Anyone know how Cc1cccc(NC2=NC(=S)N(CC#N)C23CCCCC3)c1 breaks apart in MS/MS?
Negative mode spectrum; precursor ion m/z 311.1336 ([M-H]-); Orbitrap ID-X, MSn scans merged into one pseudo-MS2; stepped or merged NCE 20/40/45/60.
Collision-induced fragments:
major [> 30 %]: 311.134 [C17H19N4S-]; 284.123 [C16H18N3S-]; 57.976 [CNS-]
moderate [5–30 %]: 106.066 [C7H8N-]
